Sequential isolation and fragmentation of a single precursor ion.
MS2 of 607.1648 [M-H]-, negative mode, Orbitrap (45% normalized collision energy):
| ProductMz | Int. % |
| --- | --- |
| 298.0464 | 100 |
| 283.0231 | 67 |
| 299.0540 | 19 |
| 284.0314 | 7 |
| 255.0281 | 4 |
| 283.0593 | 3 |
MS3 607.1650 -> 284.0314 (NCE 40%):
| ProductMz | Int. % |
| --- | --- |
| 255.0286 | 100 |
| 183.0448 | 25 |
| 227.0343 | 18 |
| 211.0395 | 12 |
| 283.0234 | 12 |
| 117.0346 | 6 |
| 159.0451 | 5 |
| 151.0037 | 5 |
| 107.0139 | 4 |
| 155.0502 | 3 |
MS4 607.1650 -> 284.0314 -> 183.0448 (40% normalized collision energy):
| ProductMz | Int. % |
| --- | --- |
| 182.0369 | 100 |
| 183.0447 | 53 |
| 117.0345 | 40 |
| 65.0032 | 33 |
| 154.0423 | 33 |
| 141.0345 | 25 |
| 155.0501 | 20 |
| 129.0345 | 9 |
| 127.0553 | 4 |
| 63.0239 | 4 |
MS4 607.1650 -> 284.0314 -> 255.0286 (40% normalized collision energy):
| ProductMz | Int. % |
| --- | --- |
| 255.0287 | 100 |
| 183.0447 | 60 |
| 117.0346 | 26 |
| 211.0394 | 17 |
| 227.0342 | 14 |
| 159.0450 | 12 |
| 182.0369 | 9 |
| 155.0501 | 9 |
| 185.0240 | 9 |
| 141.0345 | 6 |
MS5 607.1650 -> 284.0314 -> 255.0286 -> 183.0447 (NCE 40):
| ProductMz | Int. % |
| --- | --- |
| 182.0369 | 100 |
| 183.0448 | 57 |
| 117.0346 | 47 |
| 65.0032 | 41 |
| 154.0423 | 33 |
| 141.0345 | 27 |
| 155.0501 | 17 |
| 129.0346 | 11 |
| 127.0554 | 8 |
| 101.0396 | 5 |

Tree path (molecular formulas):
C28H31O15- -(C13H23O9)-> C15H8O6- -(CHO)-> C14H7O5-
- Based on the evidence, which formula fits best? C28H32O15
- Putative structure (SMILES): COc1ccc(-c2oc3cc(OC4OC(C)C(O)C(O)C4O)cc(O)c3c(=O)c2OC2OC(CO)C(O)C(O)C2O)cc1
